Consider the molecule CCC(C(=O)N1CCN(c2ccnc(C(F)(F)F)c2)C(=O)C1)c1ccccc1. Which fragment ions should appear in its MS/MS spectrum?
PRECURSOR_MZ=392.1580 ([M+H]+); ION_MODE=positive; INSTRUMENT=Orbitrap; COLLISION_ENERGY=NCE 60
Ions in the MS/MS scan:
s (>30%): m/z 91.054 218.090
m (5-30%): m/z 56.049 119.085 161.045 175.048 189.063
w (<5%): m/z 71.060 148.037 163.047 187.068
